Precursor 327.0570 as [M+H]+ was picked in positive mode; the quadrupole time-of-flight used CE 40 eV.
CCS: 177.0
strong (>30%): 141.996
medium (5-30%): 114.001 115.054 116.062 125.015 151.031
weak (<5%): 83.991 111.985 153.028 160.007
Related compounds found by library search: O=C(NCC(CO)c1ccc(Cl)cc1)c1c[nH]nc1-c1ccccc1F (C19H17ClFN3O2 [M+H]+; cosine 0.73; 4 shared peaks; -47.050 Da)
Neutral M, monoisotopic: 326.0492
Candidate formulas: C13H12F5O2P (+0.7 ppm), C14H15ClN2O3S (+1.6 ppm), C20H7FN2O2 (+1.7 ppm), C14H15ClF4S (-6.7 ppm); 103 CHNOPSFCl formulas within 10 ppm
Top-ranked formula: C14H15ClN2O3S
Formula, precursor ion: C14H16ClN2O3S+
Annotation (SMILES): O=C(NCC(CO)c1ccc(Cl)cc1)c1csc(CO)n1
